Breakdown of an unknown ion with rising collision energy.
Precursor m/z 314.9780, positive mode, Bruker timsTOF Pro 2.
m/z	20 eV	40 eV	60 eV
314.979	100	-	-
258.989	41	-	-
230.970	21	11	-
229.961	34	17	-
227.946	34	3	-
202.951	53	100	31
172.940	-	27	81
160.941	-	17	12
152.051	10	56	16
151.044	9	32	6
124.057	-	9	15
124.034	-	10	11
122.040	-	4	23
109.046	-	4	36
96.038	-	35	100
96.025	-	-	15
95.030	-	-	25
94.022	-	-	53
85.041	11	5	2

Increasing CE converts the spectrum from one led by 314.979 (C11H9BrFN2O3+) to one led by 96.038 (C6H5F+).
Which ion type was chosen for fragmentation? [M+H-CH3OH]+. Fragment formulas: 258.989 C9H9BrFN2O+, 202.951 C7H5BrFO+, 172.940 C6H3BrF+, 160.941 C5H3BrF+, 124.034 C7H5FO+, 109.046 C7H6F+, 96.038 C6H5F+, 95.030 C6H4F+. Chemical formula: C12H12BrFN2O4. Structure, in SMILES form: COCc1nn(CCOc2cc(F)cc(Br)c2)c(=O)o1. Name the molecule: 3-[2-(3-bromo-5-fluorophenoxy)ethyl]-5-(methoxymethyl)-2,3-dihydro-1,3,4-oxadiazol-2-one.
